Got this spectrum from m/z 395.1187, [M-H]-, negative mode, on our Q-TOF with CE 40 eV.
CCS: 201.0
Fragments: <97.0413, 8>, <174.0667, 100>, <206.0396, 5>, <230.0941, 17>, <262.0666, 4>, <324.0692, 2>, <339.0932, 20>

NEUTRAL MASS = 396.1256
PRECURSOR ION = C20H19N4O3S-
FRAGMENTS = 339.0932 C17H15N4O2S-; 206.0396 C9H8N3OS-
FORMULA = C20H20N4O3S
RDBE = 13
SMILES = c1(OC)cccc(-c2nsc(NC(=O)c3ccccc3N(C)C(=O)CC)n2)c1
